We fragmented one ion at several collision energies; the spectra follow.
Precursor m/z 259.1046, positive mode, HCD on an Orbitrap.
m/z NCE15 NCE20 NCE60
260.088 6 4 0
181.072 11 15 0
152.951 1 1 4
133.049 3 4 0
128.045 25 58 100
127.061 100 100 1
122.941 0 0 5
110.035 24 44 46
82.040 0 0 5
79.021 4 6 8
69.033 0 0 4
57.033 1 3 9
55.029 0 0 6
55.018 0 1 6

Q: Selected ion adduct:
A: [M+H]+
Q: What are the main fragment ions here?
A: 181.072 C7H9N4O2+; 127.061 C4H7N4O+; 110.035 C4H4N3O+
Q: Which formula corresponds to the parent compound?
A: C9H14N4O5
Q: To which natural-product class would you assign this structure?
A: Carbohydrates > Nucleosides
Q: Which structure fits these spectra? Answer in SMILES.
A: NC(=O)c1ncn(C2OC(CO)C(O)C2O)c1N
Q: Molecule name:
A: Acadesine
